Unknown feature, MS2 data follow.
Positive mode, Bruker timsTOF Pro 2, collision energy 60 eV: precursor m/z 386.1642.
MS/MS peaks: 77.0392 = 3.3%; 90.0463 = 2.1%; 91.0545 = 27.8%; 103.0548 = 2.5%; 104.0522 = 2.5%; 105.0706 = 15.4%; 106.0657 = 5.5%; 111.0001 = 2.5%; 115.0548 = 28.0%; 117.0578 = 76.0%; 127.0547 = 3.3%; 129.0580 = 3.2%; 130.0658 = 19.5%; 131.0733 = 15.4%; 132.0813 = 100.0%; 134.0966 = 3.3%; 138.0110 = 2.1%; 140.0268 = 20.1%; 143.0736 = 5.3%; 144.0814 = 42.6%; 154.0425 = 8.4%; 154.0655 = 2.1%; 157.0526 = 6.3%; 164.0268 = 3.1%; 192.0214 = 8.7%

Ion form [M+H]+; neutral M computed as 386.1642 - 1.0073 = 385.1569.
Of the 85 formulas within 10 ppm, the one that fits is C21H24ClN3O2 (+3.2 ppm, RDBE 11).
Peak-by-peak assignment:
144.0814 C10H10N+, loss of C11H15ClN2O2
132.0813 C9H10N+, loss of C12H15ClN2O2
117.0578 C8H7N+, loss of C13H18ClN2O2
115.0548 C9H7+, loss of C12H18ClN3O2
91.0545 C7H7+, loss of C14H18ClN3O2; benzyl/tropylium
Rough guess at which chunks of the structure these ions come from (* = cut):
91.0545 *Cc1ccccc1*
The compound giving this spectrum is 1-(3-chlorophenyl)-3-({2-[(morpholin-4-yl)methyl]phenyl}amino)pyrrolidin-2-one, C21H24ClN3O2, SMILES O=C1C(Nc2ccccc2CN2CCOCC2)CCN1c1cccc(Cl)c1.
